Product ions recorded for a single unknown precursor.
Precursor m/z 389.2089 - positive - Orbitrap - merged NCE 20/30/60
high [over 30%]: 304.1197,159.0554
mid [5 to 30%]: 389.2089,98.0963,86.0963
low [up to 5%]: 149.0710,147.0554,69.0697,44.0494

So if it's [M+H]+, the molecule itself is 389.2089 - 1.0073 = 388.2016 Da.
Candidate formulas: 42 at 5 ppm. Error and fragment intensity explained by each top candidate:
C16H29ClF4N4 -0.2 ppm, 100%
C14H26ClFN10 +0.5 ppm, 100%
C22H24N6O +1.2 ppm, 100%
C20H29N4O2P -3.1 ppm, 100%
Result: C22H24N6O (+1.2 ppm, RDBE 14). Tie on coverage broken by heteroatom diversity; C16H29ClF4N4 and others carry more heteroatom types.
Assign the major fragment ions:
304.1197 C17H14N5O+, loss of C5H11N
159.0554 C9H7N2O+, loss of C13H18N4
98.0963 C6H12N+, loss of C16H13N5O
86.0963 C5H12N+, loss of C17H13N5O
69.0697 C5H9+, loss of C17H16N6O
This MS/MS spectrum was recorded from CC1CCCN1Cc1nc2ccc(NC(=O)c3ccc4c(cnn4C)c3)cc2[nH]1, which has the formula C22H24N6O.
